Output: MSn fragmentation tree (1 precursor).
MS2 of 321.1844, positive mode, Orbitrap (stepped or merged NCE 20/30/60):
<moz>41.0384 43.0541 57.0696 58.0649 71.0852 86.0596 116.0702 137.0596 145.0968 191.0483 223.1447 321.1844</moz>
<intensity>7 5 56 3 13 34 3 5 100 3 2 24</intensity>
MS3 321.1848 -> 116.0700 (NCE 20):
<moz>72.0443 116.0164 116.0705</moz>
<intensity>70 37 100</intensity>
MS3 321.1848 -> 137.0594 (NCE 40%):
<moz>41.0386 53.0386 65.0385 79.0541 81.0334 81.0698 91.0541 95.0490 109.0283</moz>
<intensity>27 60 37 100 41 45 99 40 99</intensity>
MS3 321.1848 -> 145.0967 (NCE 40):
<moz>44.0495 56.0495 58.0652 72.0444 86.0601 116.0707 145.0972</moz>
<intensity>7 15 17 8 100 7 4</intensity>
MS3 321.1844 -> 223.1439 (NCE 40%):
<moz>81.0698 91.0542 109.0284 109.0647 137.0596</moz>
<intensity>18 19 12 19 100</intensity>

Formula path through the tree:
C14H29N2O4S+ -(C9H19NO2S)-> C5H10NO2+
C14H29N2O4S+ -(C8H16O2S)-> C6H13N2O2+
ADDUCT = [M+H]+
FORMULA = C14H28N2O4S
SMILES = CNC(=O)C1CN(S(=O)(=O)CC(C(C)C)C(C)C)CCO1
NAME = N-methyl-4-[3-methyl-2-(propan-2-yl)butanesulfonyl]morpholine-2-carboxamide
